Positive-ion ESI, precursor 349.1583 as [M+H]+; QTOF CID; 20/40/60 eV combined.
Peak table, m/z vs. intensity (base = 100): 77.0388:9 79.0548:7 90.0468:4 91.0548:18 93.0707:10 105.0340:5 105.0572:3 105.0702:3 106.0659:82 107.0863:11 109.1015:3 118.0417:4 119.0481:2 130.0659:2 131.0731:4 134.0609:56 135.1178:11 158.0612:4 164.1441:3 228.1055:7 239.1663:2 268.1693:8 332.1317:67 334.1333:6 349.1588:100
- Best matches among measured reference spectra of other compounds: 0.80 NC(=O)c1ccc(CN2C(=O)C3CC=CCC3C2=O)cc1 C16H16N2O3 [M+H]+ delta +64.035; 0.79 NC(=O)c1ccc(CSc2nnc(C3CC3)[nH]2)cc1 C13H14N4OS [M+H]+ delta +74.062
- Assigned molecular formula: C18H24N2O3S
- Which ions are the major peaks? 332.1317 C18H22NO3S+; 135.1178 C10H15+; 134.0609 C8H8NO+; 106.0659 C7H8N+; 91.0548 C7H7+
- Diagnostic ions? 91.0548 = benzyl/tropylium, 77.0388 = phenyl
- Can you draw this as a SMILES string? CC1(C)C2CCC13CS(=O)(=O)N(Cc1ccc(C(N)=O)cc1)C3C2
